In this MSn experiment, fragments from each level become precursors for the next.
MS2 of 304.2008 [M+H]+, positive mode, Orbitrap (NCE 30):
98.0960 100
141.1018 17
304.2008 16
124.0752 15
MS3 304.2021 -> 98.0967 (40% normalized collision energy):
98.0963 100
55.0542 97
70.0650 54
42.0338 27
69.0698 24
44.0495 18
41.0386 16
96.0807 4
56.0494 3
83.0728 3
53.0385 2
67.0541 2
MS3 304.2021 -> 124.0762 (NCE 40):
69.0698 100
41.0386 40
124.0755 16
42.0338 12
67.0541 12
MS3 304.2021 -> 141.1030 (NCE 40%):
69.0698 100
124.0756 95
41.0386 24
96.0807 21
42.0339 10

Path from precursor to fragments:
C17H26N3O2+ -(C11H14N2O2)-> C6H12N+
C17H26N3O2+ -(C10H16N2O)-> C7H10NO+
C17H26N3O2+ -(C10H13NO)-> C7H13N2O+
{"formula": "C17H25N3O2", "smiles": "CCCOc1ccc(C=NNC(=O)CN2CCCCC2)cc1"}
